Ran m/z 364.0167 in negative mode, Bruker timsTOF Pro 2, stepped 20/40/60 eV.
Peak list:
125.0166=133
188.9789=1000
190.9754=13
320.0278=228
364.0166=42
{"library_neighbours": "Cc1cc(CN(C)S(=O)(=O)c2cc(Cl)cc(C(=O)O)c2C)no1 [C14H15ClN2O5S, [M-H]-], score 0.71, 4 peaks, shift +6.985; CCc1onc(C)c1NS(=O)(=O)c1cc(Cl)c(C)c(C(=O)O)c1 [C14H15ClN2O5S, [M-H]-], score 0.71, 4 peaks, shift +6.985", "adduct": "[M-H]-", "formula": "C15H12ClN3O4S", "fragments": "320.0278 C14H11ClN3O2S-, 188.9789 C7H6ClO2S-, 125.0166 C7H6Cl-", "smiles": "c1cc2[nH]nc(C(=O)O)c2cc1NS(=O)(=O)c1cc(Cl)ccc1C"}
